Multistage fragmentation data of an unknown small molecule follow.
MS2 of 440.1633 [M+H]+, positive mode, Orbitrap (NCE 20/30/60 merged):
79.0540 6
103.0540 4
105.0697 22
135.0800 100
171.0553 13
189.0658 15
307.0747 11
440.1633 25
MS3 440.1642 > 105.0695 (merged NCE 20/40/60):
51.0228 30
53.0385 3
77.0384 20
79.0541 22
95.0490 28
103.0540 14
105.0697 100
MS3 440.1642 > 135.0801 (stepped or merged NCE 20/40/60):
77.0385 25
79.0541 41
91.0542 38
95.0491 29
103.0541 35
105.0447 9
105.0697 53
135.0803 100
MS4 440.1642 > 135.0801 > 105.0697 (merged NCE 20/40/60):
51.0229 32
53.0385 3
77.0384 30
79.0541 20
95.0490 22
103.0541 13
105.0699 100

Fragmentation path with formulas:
C23H26N3O4S+ -(C15H17N3O4S)-> C8H9+
C23H26N3O4S+ -(C14H15N3O3S)-> C9H11O+ -(CH2O)-> C8H9+
Formula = C23H25N3O4S
Smiles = COc1ccc(CCNC(=O)c2cc(-c3ccccc3)n(C3CCS(=O)(=O)C3)n2)cc1
